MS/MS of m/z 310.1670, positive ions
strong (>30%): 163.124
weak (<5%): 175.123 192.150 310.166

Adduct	[M+H]+
Neutral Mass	309.1590
Candidate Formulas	C14H28FNOS2 (+0.3 ppm), C17H19N5O (+2.5 ppm), C16H24ClN3O (-3.4 ppm), C12H25FN3O3P (-6.6 ppm); 21 CHNOPSFCl formulas within 10 ppm
Formula	C17H19N5O
Groups	amide, nitrile, imidazole
Smiles	CC1(C)CN(C(=O)c2ccc(C#N)[nH]2)C1c1nccn1C1CC1
Instrument	Bruker timsTOF Pro 2
Collision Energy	20 eV
Ccs	177.7
